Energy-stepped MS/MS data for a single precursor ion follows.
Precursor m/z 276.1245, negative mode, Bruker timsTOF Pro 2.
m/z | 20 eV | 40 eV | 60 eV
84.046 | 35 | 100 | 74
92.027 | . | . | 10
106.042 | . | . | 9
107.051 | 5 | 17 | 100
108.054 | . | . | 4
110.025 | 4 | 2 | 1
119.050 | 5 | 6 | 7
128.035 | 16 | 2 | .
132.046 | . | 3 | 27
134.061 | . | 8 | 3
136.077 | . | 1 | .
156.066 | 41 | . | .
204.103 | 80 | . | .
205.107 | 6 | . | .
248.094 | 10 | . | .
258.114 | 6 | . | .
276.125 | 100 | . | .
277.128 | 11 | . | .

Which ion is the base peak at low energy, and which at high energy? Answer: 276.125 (C15H18NO4-) and 107.051 (C7H7O-), respectively.
Adduct	[M-H]-
Fragments	248.094 C13H14NO4-, 204.103 C12H14NO2-, 132.046 C8H6NO-, 128.035 C5H6NO3-, 107.051 C7H7O-, 84.046 C4H6NO-
Formula	C15H19NO4
Smiles	CCOc1cc(C)ccc1CNC(=O)C1CC1C(=O)O
